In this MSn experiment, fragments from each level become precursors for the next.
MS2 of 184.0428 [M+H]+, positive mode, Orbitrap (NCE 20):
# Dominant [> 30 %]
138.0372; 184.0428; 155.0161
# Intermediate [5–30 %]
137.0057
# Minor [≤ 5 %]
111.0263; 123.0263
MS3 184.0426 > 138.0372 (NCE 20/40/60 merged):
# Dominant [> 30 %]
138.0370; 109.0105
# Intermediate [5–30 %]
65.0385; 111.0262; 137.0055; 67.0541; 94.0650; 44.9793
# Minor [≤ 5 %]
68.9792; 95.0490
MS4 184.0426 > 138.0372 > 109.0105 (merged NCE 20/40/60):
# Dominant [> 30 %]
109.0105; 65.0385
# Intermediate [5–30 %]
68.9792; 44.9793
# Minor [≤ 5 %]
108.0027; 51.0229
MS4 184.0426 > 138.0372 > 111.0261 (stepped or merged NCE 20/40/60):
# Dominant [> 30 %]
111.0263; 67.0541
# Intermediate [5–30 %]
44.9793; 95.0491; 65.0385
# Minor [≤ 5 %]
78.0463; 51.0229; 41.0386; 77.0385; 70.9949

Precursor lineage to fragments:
C8H10NO2S+ -(CH2O2)-> C7H8NS+ -(CH3N)-> C6H5S+
C8H10NO2S+ -(CH2O2)-> C7H8NS+ -(CHN)-> C6H7S+
FORMULA: C8H9NO2S
SMILES: O=C(O)C1NCCc2sccc21
